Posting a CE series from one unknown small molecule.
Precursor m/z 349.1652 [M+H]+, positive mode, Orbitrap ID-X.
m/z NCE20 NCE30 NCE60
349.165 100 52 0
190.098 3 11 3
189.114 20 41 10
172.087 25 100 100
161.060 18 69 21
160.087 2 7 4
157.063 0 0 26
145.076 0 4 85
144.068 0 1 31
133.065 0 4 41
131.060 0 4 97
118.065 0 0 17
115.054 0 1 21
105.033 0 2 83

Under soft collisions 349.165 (C20H21N4O2+) leads; under hard collisions 172.087 (C10H10N3+) leads.
FRAGMENTS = 189.114 C10H13N4+, 172.087 C10H10N3+, 161.060 C10H9O2+, 157.063 C9H7N3+, 145.076 C9H9N2+, 144.068 C9H8N2+, 133.065 C9H9O+, 131.060 C8H7N2+
FORMULA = C20H20N4O2
SMILES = Cn1cc(-c2ncccc2CNC(=O)CCC(=O)c2ccccc2)cn1
